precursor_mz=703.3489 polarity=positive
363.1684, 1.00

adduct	[2M+Na]+
formula	C20H24N2O3
instrument	Bruker timsTOF Pro 2
collision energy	20/40/60 eV combined
ccs	263.6
